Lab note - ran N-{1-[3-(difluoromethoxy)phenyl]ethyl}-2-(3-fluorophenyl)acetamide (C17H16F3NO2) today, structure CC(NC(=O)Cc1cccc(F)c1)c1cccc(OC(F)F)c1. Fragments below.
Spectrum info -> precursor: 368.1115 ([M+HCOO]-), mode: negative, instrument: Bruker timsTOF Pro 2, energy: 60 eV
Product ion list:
**over 30%** 109.0464 [C7H6F-]
**5 to 30%** 89.0411
**up to 5%** 89.0388 [C7H5-]
